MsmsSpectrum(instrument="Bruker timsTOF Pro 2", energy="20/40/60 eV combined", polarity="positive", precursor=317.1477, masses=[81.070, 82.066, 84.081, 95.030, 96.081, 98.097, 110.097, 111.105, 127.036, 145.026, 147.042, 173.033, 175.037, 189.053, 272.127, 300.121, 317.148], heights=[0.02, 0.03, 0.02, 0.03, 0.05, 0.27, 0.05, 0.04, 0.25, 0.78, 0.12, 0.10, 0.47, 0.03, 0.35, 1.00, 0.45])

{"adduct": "[M+H]+", "neutral_mass": "316.1399", "formula": "C15H19F3N2O2", "fragments": "300.121 C15H17F3NO2+, 272.127 C14H17F3NO+, 175.037 C8H6F3O+, 145.026 C7H4F3+, 98.097 C6H12N+", "smiles": "CC1CC(N)CCN1C(=O)COc1cccc(C(F)(F)F)c1", "name": "1-(4-amino-2-methylpiperidin-1-yl)-2-[3-(trifluoromethyl)phenoxy]ethan-1-one"}
